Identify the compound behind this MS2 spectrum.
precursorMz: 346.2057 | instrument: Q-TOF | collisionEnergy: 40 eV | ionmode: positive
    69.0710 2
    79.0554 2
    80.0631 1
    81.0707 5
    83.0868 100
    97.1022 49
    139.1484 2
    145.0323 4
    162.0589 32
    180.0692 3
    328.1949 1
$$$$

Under [M+H]+, neutral M equals 346.2057 - 1.0073 = 345.1984 Da.
Of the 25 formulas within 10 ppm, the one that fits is C17H31NO4S (+3.0 ppm, RDBE 3).
Breaking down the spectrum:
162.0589 C6H12NO2S+, loss of C11H20O2
145.0323 C6H9O2S+, loss of C11H23NO2
97.1022 C7H13+, loss of C10H19NO4S
83.0868 C6H11+, loss of C11H21NO4S
81.0707 C6H9+, loss of C11H23NO4S
Fragmentation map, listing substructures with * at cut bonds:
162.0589 *NCC1(*)CCS(=O)(=O)CC1
145.0323 *CC1(*)CCS(=O)(=O)CC1
81.0707 *C1CCC(*)CC1
Conclusion: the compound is CCCCC1CCC(C(=O)NCC2(O)CCS(=O)(=O)CC2)CC1, formula C17H31NO4S.
